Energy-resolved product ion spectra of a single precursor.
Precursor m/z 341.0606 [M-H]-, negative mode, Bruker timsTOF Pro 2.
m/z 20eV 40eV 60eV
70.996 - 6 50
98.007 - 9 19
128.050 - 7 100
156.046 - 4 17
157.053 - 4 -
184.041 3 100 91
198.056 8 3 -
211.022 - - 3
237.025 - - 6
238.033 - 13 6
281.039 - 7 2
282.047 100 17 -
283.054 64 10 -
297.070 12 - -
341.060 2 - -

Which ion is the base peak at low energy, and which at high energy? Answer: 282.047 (C15H10N2O2S-) and 128.050 (C9H6N-), respectively.
Main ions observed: 297.070 C16H13N2O2S-, 283.054 C15H11N2O2S-, 282.047 C15H10N2O2S-, 238.033 C14H8NOS-, 184.041 C11H6NO2-, 156.046 C10H6NO-, 128.050 C9H6N-, 98.007 C4H4NS-
Give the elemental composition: C17H14N2O4S
What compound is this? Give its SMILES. c1cc(OCC(=O)O)c2ccccc2c1NC(=O)c1scnc1C
